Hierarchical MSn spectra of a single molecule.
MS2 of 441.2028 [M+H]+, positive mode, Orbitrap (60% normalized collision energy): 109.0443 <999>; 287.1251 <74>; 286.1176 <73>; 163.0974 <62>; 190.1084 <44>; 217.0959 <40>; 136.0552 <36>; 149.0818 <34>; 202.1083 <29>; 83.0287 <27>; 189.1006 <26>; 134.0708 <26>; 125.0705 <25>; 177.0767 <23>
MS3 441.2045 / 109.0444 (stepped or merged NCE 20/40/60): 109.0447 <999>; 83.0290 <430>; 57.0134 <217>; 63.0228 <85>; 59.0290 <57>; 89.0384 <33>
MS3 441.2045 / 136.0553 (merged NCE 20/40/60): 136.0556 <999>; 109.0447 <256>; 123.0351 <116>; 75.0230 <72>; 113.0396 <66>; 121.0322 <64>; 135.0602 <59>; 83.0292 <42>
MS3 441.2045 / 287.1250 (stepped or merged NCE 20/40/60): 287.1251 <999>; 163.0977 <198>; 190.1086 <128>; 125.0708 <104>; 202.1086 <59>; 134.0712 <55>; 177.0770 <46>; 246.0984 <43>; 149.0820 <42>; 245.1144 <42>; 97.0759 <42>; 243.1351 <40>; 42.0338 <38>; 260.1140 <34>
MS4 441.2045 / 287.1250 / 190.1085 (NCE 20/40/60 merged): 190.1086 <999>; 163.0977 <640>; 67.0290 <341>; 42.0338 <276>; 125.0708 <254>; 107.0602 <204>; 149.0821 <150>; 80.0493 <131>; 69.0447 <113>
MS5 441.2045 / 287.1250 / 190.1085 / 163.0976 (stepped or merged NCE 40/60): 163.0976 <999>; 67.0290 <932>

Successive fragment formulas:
C22H26FN6O3+, minus C15H20N6O3 gives C7H6F+
C22H26FN6O3+, minus C9H11FO gives C13H15N6O2+
1. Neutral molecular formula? C22H25FN6O3
2. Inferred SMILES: CCOCCn1c(=O)c2c(nc(-n3nc(C)cc3C)n2Cc2ccccc2F)n(C)c1=O
